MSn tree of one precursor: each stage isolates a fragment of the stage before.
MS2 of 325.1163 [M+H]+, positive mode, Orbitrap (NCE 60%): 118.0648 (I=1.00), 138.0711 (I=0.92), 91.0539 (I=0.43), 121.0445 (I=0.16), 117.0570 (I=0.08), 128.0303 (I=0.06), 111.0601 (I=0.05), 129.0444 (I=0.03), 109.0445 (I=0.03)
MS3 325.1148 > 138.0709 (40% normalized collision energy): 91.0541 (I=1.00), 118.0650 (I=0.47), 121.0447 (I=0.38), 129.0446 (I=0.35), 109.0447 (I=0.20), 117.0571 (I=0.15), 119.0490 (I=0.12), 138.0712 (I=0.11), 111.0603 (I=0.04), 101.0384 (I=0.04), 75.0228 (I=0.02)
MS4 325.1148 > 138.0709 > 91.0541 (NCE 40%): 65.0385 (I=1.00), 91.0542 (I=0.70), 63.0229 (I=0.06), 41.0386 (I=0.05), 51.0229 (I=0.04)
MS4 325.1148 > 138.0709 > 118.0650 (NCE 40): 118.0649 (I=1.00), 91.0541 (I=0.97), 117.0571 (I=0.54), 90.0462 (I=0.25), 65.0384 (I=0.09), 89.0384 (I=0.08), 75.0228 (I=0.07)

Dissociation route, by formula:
C16H16F3N2O2+ -(C8H7F2NO2)-> C8H9FN+ -(CH2FN)-> C7H7+
C16H16F3N2O2+ -(C8H7F2NO2)-> C8H9FN+ -(FH)-> C8H8N+
- Formula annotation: C16H15F3N2O2
- Predicted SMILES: COC(CNC(=O)Nc1c(F)cccc1F)c1cccc(F)c1
